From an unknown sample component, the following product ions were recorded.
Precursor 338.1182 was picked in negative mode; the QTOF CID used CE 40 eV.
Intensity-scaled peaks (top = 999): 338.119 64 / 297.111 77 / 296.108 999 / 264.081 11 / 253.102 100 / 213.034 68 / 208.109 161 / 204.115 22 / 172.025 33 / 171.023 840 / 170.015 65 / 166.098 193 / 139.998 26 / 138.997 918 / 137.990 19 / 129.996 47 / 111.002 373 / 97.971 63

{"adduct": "[M-H]-", "precursor_ion": "C15H20N3O4S-", "fragments": "296.108 C13H18N3O3S-, 171.023 C6H7N2O2S-, 138.997 C5H3N2OS-", "neutral_losses": "C2H2O (ketene) to 296.108", "formula": "C15H21N3O4S", "groups": "ester; amide; methoxy; piperidine; thiazole", "smiles": "COC(=O)c1sc(NC(=O)CC2CCCCN2C(C)=O)nc1C"}
